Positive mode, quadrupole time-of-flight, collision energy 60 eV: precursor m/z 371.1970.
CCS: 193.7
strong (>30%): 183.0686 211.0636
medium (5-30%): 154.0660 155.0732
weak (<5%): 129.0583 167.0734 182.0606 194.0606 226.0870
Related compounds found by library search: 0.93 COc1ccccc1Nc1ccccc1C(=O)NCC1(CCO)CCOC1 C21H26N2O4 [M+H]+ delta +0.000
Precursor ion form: [M+H]+
Elemental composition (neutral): C21H26N2O4
Label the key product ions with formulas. 211.0636 C13H9NO2+, 183.0686 C12H9NO+, 182.0606 C12H8NO+, 155.0732 C11H9N+, 154.0660 C11H8N+
What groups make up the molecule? amide; methoxy; aniline nitrogen; benzene ring
Candidate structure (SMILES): N(CC1(OC)CCOCC1)C(=O)c1ccccc1Nc1ccccc1OC
